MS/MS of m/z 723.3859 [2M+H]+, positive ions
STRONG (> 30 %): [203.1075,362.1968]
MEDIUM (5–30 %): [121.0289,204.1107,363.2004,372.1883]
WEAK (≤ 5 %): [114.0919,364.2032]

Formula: C20H27NO5
Fragments: 362.1968 C20H28NO5+, 203.1075 C13H15O2+, 121.0289 C7H5O2+, 114.0919 C6H12NO+
Groups: carboxylic acid; amide; benzene ring
Smiles: O=C(O)CN(C(=O)c1cccc(OC2CCCCC2)c1)C1CCOCC1
Instrument: Bruker timsTOF Pro 2
Collision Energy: stepped 20/40/60 eV
Ccs: 271.2
